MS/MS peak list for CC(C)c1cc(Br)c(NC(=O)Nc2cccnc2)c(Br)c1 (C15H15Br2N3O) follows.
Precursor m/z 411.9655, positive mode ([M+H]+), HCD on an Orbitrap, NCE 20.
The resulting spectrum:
121.0392	100	C6H5N2O+
411.9656	17	C15H16Br2N3O+
95.0599	6	C5H7N2+
